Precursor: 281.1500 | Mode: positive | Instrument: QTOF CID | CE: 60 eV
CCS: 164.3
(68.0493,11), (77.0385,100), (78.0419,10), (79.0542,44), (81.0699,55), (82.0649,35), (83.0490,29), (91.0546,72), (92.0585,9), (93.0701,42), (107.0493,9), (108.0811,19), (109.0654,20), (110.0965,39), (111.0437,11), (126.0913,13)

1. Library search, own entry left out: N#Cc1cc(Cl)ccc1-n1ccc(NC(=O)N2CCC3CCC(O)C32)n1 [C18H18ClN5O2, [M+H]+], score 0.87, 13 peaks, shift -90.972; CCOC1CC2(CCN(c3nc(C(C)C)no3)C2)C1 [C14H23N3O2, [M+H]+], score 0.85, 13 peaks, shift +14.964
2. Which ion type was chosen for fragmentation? [M+H]+
3. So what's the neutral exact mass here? 280.1423
4. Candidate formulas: C14H20N2O4 (+1.5 ppm), C7H17F5N6 (-2.7 ppm), C15H16N6 (-3.3 ppm); 18 CHNOPSFCl formulas within 10 ppm
5. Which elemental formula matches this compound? C14H20N2O4
6. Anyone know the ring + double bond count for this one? 6
7. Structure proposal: O=C(NC1CC2(C(=O)O)CC12)N1CCC2CCC(O)C21
